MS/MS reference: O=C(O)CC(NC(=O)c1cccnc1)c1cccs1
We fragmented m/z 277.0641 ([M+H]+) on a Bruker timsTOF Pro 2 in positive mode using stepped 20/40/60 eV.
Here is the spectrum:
78.035:11 80.051:20 85.011:4 96.045:3 106.029:3 113.006:13 123.056:100 133.041:2 149.072:5 217.044:7 277.065:79
